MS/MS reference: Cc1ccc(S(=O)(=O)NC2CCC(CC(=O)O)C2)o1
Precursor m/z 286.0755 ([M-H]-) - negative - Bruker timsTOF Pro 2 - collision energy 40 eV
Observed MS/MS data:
**Tall (over 30%)** 81.035	142.087	160.007
**Medium (5 to 30%)** 77.966	82.030	144.996	242.086
**Short (up to 5%)** 63.963	95.038	96.046	96.081	112.040	125.061	160.992
